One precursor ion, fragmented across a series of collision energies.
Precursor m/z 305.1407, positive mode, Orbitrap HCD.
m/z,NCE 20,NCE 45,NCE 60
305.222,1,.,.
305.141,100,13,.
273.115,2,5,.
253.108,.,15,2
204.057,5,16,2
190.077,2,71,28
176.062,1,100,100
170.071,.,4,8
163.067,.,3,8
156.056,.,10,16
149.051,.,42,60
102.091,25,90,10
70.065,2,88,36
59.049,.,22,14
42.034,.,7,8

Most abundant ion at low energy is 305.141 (C15H18FN4O2+); at high energy it is 176.062 (C9H7FN3+).
- Which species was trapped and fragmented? [M+H]+
- What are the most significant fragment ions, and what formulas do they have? 253.108 C14H13N4O+; 204.057 C10H7FN3O+; 190.077 C10H9FN3+; 176.062 C9H7FN3+; 156.056 C9H6N3+; 149.051 C8H6FN2+; 102.091 C5H12NO+; 70.065 C4H8N+
- Formula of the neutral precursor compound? C15H17FN4O2
- Predicted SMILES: c1nc(N2CCN(CCOC)C(=O)C2)c2c(F)cccc2n1
